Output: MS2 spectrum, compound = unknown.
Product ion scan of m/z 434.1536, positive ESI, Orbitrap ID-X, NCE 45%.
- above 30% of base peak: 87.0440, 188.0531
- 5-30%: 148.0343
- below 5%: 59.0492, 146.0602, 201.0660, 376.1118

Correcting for [M+H]+, the parent compound comes out at 434.1536 - 1.0073 = 433.1463 Da.
Mass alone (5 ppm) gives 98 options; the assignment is C24H23N3O3S, error +0.7 ppm, RDBE 15.
What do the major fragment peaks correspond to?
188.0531 C11H10NS+, loss of C13H14N2O3
87.0440 C4H7O2+, loss of C20H17N3OS
59.0492 C3H7O+, loss of C21H17N3O2S
Fragment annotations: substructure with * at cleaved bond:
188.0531 *Cc1nc(-c2ccc(C)cc2)cs1
87.0440 *C1OCCCO1
Name: PHT-7.3; Formula: C24H23N3O3S; SMILES: Cc1ccc(-c2csc(Cn3nc(CC4OCCCO4)c4ccccc4c3=O)n2)cc1
